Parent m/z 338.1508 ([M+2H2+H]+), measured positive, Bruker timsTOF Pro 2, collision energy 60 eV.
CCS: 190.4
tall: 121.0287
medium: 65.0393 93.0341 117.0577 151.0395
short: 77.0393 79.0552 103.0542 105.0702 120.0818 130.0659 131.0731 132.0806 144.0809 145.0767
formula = C18H20ClNO3
precursor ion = C18H25ClNO3+
fragments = 121.0287 C7H5O2+, 93.0341 C6H5O+, 65.0393 C5H5+
diagnostic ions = 77.0393 = phenyl
smiles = COc1cccc(COC(C)C(=O)Nc2c(C)cccc2Cl)c1
